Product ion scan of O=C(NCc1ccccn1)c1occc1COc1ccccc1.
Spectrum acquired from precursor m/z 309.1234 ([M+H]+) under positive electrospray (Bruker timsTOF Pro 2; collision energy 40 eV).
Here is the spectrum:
peaks <- data.frame(mz = c(92.0499, 197.0718, 109.0287, 169.0767, 170.0612, 198.0554, 173.0613, 196.0634, 168.0694, 215.0821, 145.0652, 106.0291, 81.0343, 172.0768, 107.0603, 142.0653, 144.0811, 187.0866, 155.0575, 136.0397),
  intensity = c(100, 39, 24, 17, 14, 12, 12, 10, 10, 9, 8, 6, 6, 6, 5, 4, 3, 3, 3, 3))
CCS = 171.3
